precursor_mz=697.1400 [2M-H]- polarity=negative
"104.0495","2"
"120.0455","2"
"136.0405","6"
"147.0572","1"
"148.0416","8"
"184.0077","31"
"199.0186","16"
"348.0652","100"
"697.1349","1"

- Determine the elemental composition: C15H15N3O5S
- Give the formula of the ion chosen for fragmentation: C30H29N6O10S2-
- Main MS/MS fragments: 199.0186 C7H7N2O3S-, 184.0077 C7H6NO3S-, 148.0416 C8H6NO2-
- What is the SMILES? NC(=O)c1ccc(S(=O)(=O)NC(Cc2ccncc2)C(=O)O)cc1
- Which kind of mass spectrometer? Bruker timsTOF Pro 2
- Energy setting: 20/40/60 eV combined
- CCS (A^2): 240.6
